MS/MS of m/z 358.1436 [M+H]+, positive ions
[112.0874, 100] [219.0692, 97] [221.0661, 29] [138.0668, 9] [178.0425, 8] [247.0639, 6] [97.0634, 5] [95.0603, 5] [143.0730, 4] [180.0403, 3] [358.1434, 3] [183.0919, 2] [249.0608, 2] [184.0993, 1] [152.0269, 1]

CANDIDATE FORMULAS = C14H21FN5O3P (-0.8 ppm), C18H20ClN5O (+1.9 ppm), C14H28ClNO5S (-3.8 ppm), C15H26ClF2NO2S (+6.3 ppm); 72 CHNOPSFCl formulas within 10 ppm
FORMULA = C18H20ClN5O
FRAGMENTS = 247.0639 C13H12ClN2O+; 219.0692 C12H12ClN2+; 138.0668 C6H8N3O+; 112.0874 C5H10N3+; 95.0603 C5H7N2+
NAME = 2-[1-(4-chlorophenyl)-3,5-dimethyl-1H-pyrazol-4-yl]-N-(1,3-dimethyl-1H-pyrazol-5-yl)acetamide
SMILES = Cc1cc(NC(=O)Cc2c(C)nn(-c3ccc(Cl)cc3)c2C)n(C)n1
INSTRUMENT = Bruker timsTOF Pro 2
COLLISION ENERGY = 40 eV
CCS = 193.9
